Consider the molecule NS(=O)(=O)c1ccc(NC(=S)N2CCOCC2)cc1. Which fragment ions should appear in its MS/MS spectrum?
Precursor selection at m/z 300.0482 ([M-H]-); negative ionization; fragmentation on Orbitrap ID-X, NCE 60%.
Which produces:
117.0448 | 100
149.0167 | 90
57.9750 | 67
78.9725 | 59
77.9647 | 48
212.9781 | 31
171.0220 | 15
115.0292 | 15
